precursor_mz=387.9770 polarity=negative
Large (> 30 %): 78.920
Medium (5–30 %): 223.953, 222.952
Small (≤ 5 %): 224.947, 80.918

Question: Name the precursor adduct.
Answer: [M-H]-
Question: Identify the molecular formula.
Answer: C16H12BrN3O2S
Question: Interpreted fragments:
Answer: 78.920 Br-
Question: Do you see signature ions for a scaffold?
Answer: 78.920 = bromide
Question: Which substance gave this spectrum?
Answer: 2-bromo-N-[3-(4-methoxyphenyl)-1,2,4-thiadiazol-5-yl]benzamide
Question: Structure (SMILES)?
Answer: COc1ccc(-c2nsc(NC(=O)c3ccccc3Br)n2)cc1
Question: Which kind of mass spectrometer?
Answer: Bruker timsTOF Pro 2
Question: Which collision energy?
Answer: 60 eV
Question: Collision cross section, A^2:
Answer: 185.3
